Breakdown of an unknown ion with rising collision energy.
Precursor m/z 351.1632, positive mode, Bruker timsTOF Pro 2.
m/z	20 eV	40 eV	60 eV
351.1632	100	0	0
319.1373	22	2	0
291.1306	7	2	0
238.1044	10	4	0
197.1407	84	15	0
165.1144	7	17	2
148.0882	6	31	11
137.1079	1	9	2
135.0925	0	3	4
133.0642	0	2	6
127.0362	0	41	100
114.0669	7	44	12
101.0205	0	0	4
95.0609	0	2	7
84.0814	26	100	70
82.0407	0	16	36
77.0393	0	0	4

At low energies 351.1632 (C17H21F2N4O2+) dominates the spectrum; 127.0362 (C7H5F2+) does so at high energies.
1. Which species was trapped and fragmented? [M+H]+
2. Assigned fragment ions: 319.1373 C16H17F2N4O+; 238.1044 C13H14F2NO+; 127.0362 C7H5F2+; 114.0669 C4H8N3O+; 84.0814 C5H10N+
3. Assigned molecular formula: C17H20F2N4O2
4. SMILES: COCc1n[nH]c(C2CCCCN2C(=O)Cc2c(F)cccc2F)n1
